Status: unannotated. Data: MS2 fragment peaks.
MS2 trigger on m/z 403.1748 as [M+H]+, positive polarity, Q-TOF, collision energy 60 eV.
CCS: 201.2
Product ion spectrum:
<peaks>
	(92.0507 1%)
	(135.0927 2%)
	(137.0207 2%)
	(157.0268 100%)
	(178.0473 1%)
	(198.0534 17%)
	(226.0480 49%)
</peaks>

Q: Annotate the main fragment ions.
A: 226.0480 C11H7F3NO+, 198.0534 C10H7F3N+
Q: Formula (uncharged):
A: C21H21F3N4O
Q: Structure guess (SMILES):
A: Cc1ccnc(N2CCN(C(=O)c3cc4cc(C(F)(F)F)ccc4n3C)CC2)c1
Q: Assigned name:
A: 1-methyl-2-[4-(4-methylpyridin-2-yl)piperazine-1-carbonyl]-5-(trifluoromethyl)-1H-indole
